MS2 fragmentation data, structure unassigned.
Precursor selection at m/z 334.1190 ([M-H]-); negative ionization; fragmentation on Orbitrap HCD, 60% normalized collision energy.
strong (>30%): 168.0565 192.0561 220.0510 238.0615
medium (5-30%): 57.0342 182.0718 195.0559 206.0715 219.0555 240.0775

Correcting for [M-H]-, the parent compound comes out at 334.1190 + 1.0073 = 335.1263 Da.
Against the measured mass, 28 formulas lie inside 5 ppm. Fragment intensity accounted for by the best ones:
C9H15F2N9O3 -0.9 ppm, 100%
C19H17N3O3 -2.1 ppm, 100%
C12H14FN9O2 +2.5 ppm, 100%
Candidate C19H17N3O3 preferred (-2.1 ppm, RDBE 13); candidates such as C9H15F2N9O3 achieve the same coverage only with more heteroatom kinds.
Proposed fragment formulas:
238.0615 C13H8N3O2-, loss of C6H8O
220.0510 C13H6N3O-, loss of C6H10O2
206.0715 C13H8N3-, loss of C6H8O3
195.0559 C12H7N2O-, loss of C7H9NO2
192.0561 C12H6N3-, loss of C7H10O3
Possible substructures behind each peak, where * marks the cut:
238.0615 *Nc1ncnc2ccc(-c3ccc(CO)o3)cc12
195.0559 *c1ccc(-c2ccc3ncnc(*)c3c2)o1
Output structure Cc1ccc(CNc2ncnc3ccc(-c4ccc(CO)o4)cc23)o1, formula C19H17N3O3.
